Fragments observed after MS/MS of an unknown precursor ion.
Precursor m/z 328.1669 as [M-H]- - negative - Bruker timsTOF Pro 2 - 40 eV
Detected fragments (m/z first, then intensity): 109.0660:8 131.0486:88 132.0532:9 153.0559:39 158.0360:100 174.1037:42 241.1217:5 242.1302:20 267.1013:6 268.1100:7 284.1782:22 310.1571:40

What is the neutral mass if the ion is [M-H]-? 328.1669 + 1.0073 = 329.1742 Da.
Considering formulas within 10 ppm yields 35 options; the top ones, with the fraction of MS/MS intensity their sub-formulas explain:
C18H23N3O3 +0.7 ppm, 100%
C10H27N5O5S +2.7 ppm, 77%
C12H24N7O2P +3.8 ppm, 99%
C11H20FN9O2 +5.4 ppm, 74%
C14H19N9O +8.9 ppm, 84%
Of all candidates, C18H23N3O3 explains the product ions best (+0.7 ppm, RDBE 9).
Explained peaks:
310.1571 C18H20N3O2-, loss of water (H2O)
284.1782 C17H22N3O-, loss of carbon dioxide (CO2)
174.1037 C10H12N3-, loss of C8H10O3
158.0360 C8H4N3O-, loss of C10H18O2
153.0559 C8H9O3-, loss of C10H13N3
Fragment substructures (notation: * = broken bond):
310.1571 *C(=O)C1CCC(C(=O)Nc2ccc3nn(C(C)C)cc3c2)CC1
284.1782 *C1CCC(C(=O)Nc2ccc3nn(C(C)C)cc3c2)CC1
174.1037 *Nc1ccc2nn(C(C)C)cc2c1
158.0360 *C(=O)Nc1ccc2nn(*)cc2c1
Final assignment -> (1r,4r)-4-{[2-(propan-2-yl)-2H-indazol-5-yl]carbamoyl}cyclohexane-1-carboxylic acid, C18H23N3O3, CC(C)n1cc2cc(NC(=O)C3CCC(C(=O)O)CC3)ccc2n1
